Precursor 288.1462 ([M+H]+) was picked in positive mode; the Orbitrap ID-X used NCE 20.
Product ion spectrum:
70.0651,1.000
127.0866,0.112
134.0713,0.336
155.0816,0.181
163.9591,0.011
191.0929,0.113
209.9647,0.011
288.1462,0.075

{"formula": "C14H17N5O2", "smiles": "O=C(CNC(=O)C1CCCN1)Nc1ccc2cn[nH]c2c1"}
